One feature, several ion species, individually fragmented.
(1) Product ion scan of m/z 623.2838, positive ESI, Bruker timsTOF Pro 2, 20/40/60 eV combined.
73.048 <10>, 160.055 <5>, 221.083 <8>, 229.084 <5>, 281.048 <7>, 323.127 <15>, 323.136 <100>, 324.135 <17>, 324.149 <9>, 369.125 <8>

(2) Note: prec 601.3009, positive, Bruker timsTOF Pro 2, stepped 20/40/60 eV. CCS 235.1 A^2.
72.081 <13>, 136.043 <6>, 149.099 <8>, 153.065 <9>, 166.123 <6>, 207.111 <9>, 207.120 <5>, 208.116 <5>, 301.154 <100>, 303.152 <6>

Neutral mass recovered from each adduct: 300.1473 from 623.2838 as [2M+Na]+; 300.1468 from 601.3009 as [2M+H]+.
1. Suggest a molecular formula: C17H20N2O3
2. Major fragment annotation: from the [2M+H]+ precursor, 301.154 C17H21N2O3+; 207.111 C11H15N2O2+; 166.123 C10H16NO+; 153.065 C7H9N2O2+; 72.081 C4H10N+
3. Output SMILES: c1(C)cc(=O)c(C(=O)NC(C)C(C)Oc2ccccc2)c[nH]1
4. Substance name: 6-methyl-4-oxo-N-(3-phenoxybutan-2-yl)-1,4-dihydropyridine-3-carboxamide
